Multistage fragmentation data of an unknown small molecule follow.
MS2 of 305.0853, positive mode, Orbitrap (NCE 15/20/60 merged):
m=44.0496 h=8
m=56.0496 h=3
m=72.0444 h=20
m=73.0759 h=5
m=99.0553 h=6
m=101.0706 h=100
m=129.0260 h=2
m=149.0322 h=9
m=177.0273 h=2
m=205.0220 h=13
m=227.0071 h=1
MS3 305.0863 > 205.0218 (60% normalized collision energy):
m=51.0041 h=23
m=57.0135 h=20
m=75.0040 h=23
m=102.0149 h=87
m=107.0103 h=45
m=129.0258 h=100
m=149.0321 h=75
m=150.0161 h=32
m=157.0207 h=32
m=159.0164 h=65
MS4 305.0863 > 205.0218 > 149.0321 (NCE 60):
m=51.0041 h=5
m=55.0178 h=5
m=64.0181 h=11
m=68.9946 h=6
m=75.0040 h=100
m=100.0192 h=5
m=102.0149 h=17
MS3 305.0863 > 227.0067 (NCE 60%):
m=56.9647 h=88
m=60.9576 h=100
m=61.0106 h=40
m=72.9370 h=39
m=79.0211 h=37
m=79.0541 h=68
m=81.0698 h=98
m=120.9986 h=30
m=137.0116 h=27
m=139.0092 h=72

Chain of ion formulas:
C11H12F3N4O3+ -(C4H8N2O)-> C7H4F3N2O2+ -(C2O2)-> C5H4F3N2+
C11H12F3N4O3+ -(C2H10N2O)-> C9H2F3N2O2+
{"adduct": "[M+H]+", "formula": "C11H11F3N4O3", "smiles": "O=C1CN(C(=O)Nc2cc(C(F)(F)F)c[nH]c2=O)CCN1"}
